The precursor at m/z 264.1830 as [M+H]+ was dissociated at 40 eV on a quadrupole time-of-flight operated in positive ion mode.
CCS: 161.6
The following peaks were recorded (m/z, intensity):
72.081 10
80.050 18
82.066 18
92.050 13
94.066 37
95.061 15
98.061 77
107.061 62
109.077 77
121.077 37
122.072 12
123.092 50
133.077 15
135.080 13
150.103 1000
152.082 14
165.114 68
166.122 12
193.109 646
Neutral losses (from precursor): C4H9N (pyrrolidine) to 193.109. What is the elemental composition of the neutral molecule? C13H21N5O. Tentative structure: Cc1cc(CNC(=O)N2CCCC2)nc(N(C)C)n1.
